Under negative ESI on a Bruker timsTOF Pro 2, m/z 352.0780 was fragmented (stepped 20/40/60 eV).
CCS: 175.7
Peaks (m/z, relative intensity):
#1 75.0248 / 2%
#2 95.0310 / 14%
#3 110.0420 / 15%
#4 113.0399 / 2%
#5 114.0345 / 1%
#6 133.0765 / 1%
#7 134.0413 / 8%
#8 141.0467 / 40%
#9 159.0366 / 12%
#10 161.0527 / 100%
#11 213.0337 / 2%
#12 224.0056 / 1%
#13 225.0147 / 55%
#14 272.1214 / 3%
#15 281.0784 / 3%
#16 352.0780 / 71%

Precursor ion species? [M-H]-
Proposed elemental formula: C15H16FN3O4S
Which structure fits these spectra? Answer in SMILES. O=C(O)C1CCCCN1S(=O)(=O)c1cnn(-c2ccccc2F)c1
